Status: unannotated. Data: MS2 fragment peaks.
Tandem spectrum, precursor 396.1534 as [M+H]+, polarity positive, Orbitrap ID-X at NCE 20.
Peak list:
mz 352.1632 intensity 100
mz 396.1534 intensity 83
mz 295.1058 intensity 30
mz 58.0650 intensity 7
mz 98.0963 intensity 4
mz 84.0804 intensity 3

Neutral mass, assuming [M+H]+: 396.1534 - 1.0073 = 395.1461 Da.
Elemental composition C19H20F3N3O3 (+1.1 ppm, RDBE 10), picked from 61 formulas within 5 ppm.
Peak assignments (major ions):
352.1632 C18H21F3N3O+, loss of carbon dioxide (CO2)
295.1058 C15H14F3N2O+, loss of C4H7NO2
98.0963 C6H12N+, loss of C13H9F3N2O3
58.0650 C3H8N+, loss of C16H13F3N2O3
Class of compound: Quinolines and derivatives / Quinoline carboxylic acids
The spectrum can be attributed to Orbifloxacin, C19H20F3N3O3, CC1CN(c2c(F)c(F)c3c(=O)c(C(=O)O)cn(C4CC4)c3c2F)CC(C)N1.
